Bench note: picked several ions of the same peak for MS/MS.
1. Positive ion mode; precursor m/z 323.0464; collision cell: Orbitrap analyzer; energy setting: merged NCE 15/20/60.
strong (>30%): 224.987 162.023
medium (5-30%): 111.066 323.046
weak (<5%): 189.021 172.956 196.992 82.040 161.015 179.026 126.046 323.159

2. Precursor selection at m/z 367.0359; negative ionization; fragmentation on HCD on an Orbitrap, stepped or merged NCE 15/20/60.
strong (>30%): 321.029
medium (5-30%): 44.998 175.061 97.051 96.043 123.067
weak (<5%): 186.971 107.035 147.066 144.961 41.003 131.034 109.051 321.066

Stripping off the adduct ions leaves 322.0391 from 323.0464 as [M+H]+; 322.0377 from 367.0359 as [M+HCOO]-.
Q: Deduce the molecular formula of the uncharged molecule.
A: C14H12Cl2N4O
Q: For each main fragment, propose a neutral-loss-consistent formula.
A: from the [M+HCOO]- precursor, 321.029 C14H11Cl2N4O-, 175.061 C8H7N4O-, 147.066 C7H7N4-, 97.051 C3H5N4-, 96.043 C3H4N4-
Q: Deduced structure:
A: Cc1nc(NCc2ccc(-c3cc(Cl)cc(Cl)c3)o2)n[nH]1
